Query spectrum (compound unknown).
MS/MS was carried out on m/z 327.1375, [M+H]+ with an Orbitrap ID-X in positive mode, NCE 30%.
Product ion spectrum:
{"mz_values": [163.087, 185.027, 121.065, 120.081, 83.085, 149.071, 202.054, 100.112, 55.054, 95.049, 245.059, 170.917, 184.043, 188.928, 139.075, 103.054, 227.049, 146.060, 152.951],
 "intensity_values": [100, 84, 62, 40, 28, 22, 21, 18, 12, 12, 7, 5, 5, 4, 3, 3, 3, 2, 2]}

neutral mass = 326.1300
precursor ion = C15H23N2O4S+
fragments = 185.027 C8H9O3S+, 121.065 C8H9O+, 83.085 C6H11+
formula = C15H22N2O4S
rdbe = 6
class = Benzenesulfonamides
groups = alcohol, sulfonamide, urea, benzene ring
smiles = C1CCC(NC(=O)NS(=O)(=O)c2ccc(C(C)O)cc2)CC1
name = Hydroxyhexamide
